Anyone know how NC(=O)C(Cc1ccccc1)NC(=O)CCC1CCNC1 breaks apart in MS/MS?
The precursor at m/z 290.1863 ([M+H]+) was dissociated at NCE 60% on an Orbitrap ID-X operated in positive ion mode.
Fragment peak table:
80.049(3) "C5H6N+"
82.065(100) "C5H8N+"
120.080(14) "C8H10N+"
126.091(24) "C7H12NO+"
